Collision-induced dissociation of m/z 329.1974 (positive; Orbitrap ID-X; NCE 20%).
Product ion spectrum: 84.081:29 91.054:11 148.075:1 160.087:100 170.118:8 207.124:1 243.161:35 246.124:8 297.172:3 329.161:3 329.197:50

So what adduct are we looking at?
[M+H]+
Write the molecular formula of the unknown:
C18H24N4O2
Structure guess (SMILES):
n1(Cc2ccccc2)cnnc1C1CCCCN1C(=O)CCOC
Name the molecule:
1-[2-(4-BENZYL-4H-1,2,4-TRIAZOL-3-YL)PIPERIDIN-1-YL]-3-METHOXYPROPAN-1-ONE
